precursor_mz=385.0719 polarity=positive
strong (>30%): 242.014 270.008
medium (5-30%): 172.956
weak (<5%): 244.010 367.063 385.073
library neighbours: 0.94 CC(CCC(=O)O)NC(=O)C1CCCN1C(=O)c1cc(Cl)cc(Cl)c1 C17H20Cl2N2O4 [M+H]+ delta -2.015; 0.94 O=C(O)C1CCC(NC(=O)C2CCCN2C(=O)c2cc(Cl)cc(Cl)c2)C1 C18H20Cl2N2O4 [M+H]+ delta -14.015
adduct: [M+H]+
formula: C17H18Cl2N2O4
fragments: 270.008 C12H10Cl2NO2+, 242.014 C11H10Cl2NO+, 172.956 C7H3Cl2O+
groups: carboxylic acid; amide; benzene ring; pyrrolidine; aryl chloride
smiles: O=C(NCC1(C(=O)O)CC1)C1CCCN1C(=O)c1cc(Cl)cc(Cl)c1
name: 1-({[1-(3,5-dichlorobenzoyl)pyrrolidin-2-yl]formamido}methyl)cyclopropane-1-carboxylic acid
instrument: Bruker timsTOF Pro 2
collision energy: 20 eV
ccs: 192.4
